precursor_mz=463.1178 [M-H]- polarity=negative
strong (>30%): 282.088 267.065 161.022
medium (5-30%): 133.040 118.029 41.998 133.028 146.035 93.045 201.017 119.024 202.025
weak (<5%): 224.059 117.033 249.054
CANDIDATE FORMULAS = C24H21ClN4O4 (-0.1 ppm), C15H14F6N10O (-1.2 ppm), C15H30Cl2N4O6S (-2.7 ppm), C17H18ClF5N8 (-2.7 ppm), C20H27F2O6PS (+3.6 ppm); 177 CHNOPSFCl formulas within 5 ppm
FORMULA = C24H21ClN4O4
RDBE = 16
GROUPS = amide, methoxy, benzene ring, pyridine, pyrimidine, aryl chloride
SMILES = COc1ccc(Cn2c(=O)c3ncccc3n(CC(=O)NCc3ccccc3Cl)c2=O)cc1
INSTRUMENT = Orbitrap ID-X
COLLISION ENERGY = NCE 60%
